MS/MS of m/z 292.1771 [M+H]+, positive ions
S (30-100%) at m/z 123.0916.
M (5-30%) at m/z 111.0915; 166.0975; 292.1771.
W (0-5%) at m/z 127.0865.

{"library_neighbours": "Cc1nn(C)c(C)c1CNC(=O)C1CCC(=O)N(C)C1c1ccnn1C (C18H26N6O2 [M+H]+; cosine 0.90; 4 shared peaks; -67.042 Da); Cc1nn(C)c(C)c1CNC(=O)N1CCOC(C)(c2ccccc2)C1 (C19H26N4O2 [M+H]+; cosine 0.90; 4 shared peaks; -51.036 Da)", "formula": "C14H21N5O2", "fragments": "166.0975 C8H12N3O+; 123.0916 C7H11N2+; 111.0915 C6H11N2+", "groups": "urea, pyrazole", "smiles": "CCc1onc(C)c1NC(=O)NCc1c(C)nn(C)c1C", "instrument": "Orbitrap ID-X", "collision_energy": "20% (normalized)"}
